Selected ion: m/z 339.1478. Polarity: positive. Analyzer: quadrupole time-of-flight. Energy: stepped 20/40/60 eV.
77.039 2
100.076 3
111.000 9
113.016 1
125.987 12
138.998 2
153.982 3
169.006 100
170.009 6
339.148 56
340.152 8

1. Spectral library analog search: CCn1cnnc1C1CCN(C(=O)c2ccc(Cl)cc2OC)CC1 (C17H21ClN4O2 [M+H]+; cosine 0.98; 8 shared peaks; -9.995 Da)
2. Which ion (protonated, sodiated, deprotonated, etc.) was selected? [M+H]+
3. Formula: C17H23ClN2O3
4. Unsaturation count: 7
5. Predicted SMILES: COc1cc(Cl)ccc1C(=O)N1CCC(CN2CCOCC2)C1
